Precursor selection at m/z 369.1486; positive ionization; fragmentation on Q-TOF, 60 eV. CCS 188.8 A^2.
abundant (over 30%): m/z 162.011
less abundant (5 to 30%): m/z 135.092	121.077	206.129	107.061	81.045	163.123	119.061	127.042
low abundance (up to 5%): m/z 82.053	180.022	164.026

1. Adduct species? [M+H]+
2. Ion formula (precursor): C20H22ClN4O+
3. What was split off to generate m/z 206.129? C9H6ClN
4. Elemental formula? C20H21ClN4O
5. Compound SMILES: c1(C(=O)N2CCCCC2c2nccn2CC)ccc2ccc(Cl)cc2n1
6. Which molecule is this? 7-chloro-2-[2-(1-ethyl-1H-imidazol-2-yl)piperidine-1-carbonyl]quinoline
